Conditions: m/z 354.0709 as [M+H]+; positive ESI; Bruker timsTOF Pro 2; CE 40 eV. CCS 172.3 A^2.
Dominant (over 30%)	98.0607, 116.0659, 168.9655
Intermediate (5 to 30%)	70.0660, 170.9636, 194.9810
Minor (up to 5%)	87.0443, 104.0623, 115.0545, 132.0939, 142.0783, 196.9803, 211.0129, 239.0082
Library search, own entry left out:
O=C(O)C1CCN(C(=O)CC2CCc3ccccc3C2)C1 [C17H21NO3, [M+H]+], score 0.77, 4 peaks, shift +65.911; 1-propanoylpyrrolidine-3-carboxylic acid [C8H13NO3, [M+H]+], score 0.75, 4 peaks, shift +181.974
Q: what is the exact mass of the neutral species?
353.0627
State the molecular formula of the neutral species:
C16H20BrNO3
Any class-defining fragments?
70.0660 = pyrrolinium (proline/pyrrolidine immonium)
Q: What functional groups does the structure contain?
carboxylic acid, amide, benzene ring, pyrrolidine, aryl bromide
Inferred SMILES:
O=C(O)C1CCN(C(=O)CCCCc2ccc(Br)cc2)C1
Molecule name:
1-[5-(4-bromophenyl)pentanoyl]pyrrolidine-3-carboxylic acid
